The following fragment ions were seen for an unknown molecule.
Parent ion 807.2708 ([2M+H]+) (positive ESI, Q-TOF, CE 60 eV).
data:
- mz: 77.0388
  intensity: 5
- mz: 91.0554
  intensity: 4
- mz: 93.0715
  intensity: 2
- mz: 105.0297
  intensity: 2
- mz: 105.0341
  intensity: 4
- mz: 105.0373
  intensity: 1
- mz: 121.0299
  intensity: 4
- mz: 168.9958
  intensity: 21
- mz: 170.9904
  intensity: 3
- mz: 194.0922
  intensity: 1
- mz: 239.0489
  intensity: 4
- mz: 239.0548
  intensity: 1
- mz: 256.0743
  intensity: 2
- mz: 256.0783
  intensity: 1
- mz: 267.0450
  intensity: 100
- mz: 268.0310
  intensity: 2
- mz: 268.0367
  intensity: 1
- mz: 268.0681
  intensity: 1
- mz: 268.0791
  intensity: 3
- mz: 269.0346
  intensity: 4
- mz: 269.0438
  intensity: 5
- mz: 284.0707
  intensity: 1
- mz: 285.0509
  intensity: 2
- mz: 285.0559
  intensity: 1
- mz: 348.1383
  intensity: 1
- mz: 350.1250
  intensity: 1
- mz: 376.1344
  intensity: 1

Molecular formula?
C18H21N5O4S
Identify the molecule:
N-{2-[3-(but-3-yn-1-yl)-3H-diazirin-3-yl]ethyl}-3-[(3-oxopiperazin-1-yl)sulfonyl]benzamide
Can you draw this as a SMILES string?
N1CCN(S(=O)(=O)c2cccc(C(=O)NCCC3(CCC#C)N=N3)c2)CC1=O
